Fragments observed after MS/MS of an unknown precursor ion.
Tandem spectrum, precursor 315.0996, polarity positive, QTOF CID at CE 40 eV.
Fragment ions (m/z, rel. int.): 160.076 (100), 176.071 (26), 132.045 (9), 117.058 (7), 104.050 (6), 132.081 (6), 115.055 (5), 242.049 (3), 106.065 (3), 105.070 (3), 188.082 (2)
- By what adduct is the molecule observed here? [M+H]+
- What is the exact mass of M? 314.0936
- Which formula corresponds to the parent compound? C13H18N2O5S
- Moieties: lactam, alcohol, sulfonamide, benzene ring
- Structure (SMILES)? O=C1CCCN1c1ccc(S(=O)(=O)NC(CO)CO)cc1
- What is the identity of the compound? N-(1,3-dihydroxypropan-2-yl)-4-(2-oxopyrrolidin-1-yl)benzene-1-sulfonamide
